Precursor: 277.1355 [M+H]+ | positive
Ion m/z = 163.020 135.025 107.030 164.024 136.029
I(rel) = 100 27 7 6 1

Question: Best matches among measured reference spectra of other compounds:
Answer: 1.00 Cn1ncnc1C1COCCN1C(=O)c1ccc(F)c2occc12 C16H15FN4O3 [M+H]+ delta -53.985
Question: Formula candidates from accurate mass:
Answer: C8H17FN8S (+0.5 ppm), C7H19ClF2N6O (+1.9 ppm), C15H17FN2O2 (+3.0 ppm), C10H20N4O3S (+9.5 ppm); 19 CHNOPSFCl formulas within 10 ppm
Question: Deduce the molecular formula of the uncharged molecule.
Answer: C15H17FN2O2
Question: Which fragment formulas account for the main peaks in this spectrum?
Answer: 163.020 C9H4FO2+; 135.025 C8H4FO+; 107.030 C7H4F+
Question: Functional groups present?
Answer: amide, secondary amine, benzene ring, piperidine, furan, aryl fluoride
Question: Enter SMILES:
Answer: CNC1CCN(C(=O)c2ccc(F)c3occc23)CC1
Question: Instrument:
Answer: Bruker timsTOF Pro 2
Question: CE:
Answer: 40 eV
Question: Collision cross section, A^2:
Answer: 161.7
